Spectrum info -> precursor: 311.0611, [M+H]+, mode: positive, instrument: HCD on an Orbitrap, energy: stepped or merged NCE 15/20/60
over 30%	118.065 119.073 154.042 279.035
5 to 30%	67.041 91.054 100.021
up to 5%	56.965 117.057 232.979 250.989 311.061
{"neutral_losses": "CH4O (methanol) to 279.035", "formula": "C14H15ClN2O2S", "smiles": "O(C)C(CNC(=O)Nc1cccs1)c1ccccc1Cl"}
